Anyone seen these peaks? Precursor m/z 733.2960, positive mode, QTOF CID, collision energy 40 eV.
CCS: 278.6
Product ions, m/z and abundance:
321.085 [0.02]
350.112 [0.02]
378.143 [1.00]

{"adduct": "[2M+Na]+", "fragments": "378.143 C19H21N3NaO4+", "formula": "C19H21N3O4", "smiles": "COc1ccc(NC(=O)c2coc(C3CCC3)n2)c(C(=O)NC2CC2)c1"}
